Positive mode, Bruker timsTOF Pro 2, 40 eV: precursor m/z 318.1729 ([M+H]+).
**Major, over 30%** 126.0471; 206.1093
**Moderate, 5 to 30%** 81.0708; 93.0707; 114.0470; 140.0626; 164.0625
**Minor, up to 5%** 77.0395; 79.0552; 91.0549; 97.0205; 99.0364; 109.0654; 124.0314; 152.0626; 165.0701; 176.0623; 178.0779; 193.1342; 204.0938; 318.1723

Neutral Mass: 317.1652
Precursor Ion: C16H21FN5O+
Fragments: 206.1093 C11H13FN3+, 140.0626 C6H7FN3+, 126.0471 C5H5FN3+, 114.0470 C4H5FN3+, 81.0708 C6H9+
Formula: C16H20FN5O
Rdbe: 9
Groups: pyrrolidine, pyrimidine, aryl fluoride
Smiles: CC(C)c1noc(C23CCCC2CN(c2ncc(F)cn2)C3)n1
